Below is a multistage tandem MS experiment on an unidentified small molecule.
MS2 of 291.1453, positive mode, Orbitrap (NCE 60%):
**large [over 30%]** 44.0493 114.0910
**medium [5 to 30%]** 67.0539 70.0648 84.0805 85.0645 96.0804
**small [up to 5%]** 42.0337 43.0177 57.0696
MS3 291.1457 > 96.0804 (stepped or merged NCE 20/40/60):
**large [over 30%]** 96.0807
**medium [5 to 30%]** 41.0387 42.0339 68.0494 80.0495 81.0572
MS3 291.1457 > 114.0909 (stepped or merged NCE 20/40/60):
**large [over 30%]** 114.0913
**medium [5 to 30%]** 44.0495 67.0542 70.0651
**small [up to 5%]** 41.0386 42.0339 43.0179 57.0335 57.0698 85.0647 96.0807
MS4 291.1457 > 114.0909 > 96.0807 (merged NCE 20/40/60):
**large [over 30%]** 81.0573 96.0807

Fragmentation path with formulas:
C14H19N4O3+ -(C8H9N3O3)-> C6H10N+
C14H19N4O3+ -(C8H7N3O2)-> C6H12NO+ -(H2O)-> C6H10N+
ADDUCT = [M+H]+
FORMULA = C14H18N4O3
SMILES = N(C(=O)CN1CCCC1CO)c1ccc2[nH]c(=O)[nH]c2c1
